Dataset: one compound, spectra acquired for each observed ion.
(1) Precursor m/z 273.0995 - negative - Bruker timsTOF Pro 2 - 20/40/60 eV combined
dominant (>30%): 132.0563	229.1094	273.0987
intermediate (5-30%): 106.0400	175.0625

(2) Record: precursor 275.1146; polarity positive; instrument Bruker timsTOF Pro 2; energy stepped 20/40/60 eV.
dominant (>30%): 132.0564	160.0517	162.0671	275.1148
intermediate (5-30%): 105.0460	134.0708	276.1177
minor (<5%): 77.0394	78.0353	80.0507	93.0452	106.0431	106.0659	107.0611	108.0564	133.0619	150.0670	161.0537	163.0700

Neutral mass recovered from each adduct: 274.1068 from 273.0995 as [M-H]-; 274.1073 from 275.1146 as [M+H]+.
Formula	C13H14N4O3
Fragments	from the [M-H]- precursor, 229.1094 C12H13N4O-; 175.0625 C8H7N4O-; 132.0563 C7H6N3-
Smiles	Cc1[nH]nc2ncc(C(=O)N3CCC(C(=O)O)C3)cc12
Name	1-{3-methyl-2H-pyrazolo[3,4-b]pyridine-5-carbonyl}pyrrolidine-3-carboxylic acid
